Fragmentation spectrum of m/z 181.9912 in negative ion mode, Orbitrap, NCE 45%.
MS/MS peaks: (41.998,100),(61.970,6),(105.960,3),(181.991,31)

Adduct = [M-H]-
Candidate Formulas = C5H7F2NS2 (-1.8 ppm), C7H5NO3S (-2.9 ppm), C4H3F2NO5 (+3.0 ppm)
Formula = C7H5NO3S
Fragments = 105.960 CNO3S-; 61.970 NOS-; 41.998 CNO-
Diagnostic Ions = 41.998 = cyanate
Class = Organoheterocyclic compounds > Benzothiazoles
Name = saccharin
Smiles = O=C1NS(=O)(=O)c2ccccc21
